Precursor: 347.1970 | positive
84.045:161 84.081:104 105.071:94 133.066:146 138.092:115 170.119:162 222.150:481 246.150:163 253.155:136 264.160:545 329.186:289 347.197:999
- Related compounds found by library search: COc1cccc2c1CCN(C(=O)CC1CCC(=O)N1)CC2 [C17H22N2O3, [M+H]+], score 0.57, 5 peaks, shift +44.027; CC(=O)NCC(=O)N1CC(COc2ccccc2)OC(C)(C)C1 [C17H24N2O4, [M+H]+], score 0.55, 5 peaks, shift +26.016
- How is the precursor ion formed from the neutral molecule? [M+H]+
- What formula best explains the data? C19H26N2O4
- Structural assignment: CC1(C)CN(C(=O)CC2CCC(=O)N2)CC(COc2ccccc2)O1
- Instrument: Bruker timsTOF Pro 2
- Which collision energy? 20/40/60 eV combined
- CCS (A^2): 187.2
